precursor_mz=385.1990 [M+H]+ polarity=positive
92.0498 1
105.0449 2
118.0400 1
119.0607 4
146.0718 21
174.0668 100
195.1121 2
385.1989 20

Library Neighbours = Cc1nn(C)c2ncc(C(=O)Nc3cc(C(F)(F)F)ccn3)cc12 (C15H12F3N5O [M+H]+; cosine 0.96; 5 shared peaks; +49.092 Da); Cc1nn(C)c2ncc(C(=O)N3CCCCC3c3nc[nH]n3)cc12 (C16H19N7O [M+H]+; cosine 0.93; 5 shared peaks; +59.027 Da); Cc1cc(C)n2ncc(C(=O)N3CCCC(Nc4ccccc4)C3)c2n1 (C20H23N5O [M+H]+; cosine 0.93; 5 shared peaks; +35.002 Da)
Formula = C19H24N6O3
Fragments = 174.0668 C9H8N3O+; 146.0718 C8H8N3+; 119.0607 C7H7N2+
Smiles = C1(=O)N(CCCNC(=O)c2cnc3c(c2)c(C)nn3C)C(=O)NC12CCCC2
Instrument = Bruker timsTOF Pro 2
Collision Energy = stepped 20/40/60 eV
Ccs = 200.4
